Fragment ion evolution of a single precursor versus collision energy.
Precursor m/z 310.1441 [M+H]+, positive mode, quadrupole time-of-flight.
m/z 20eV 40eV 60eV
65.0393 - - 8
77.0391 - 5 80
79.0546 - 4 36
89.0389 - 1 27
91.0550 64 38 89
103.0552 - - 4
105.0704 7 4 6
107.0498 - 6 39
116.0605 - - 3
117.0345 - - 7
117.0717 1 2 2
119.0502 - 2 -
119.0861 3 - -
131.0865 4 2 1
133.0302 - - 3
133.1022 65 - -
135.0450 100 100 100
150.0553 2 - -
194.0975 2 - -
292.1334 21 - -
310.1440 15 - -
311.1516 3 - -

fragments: 292.1334 C19H18NO2+; 135.0450 C8H7O2+; 133.1022 C10H13+; 107.0498 C7H7O+; 91.0550 C7H7+; 89.0389 C7H5+; 79.0546 C6H7+; 77.0391 C6H5+
formula: C19H19NO3
name: 3-{[2-(1-phenylcyclopropyl)acetamido]methyl}benzoic acid
smiles: OC(=O)c1cccc(CNC(=O)CC2(c3ccccc3)CC2)c1
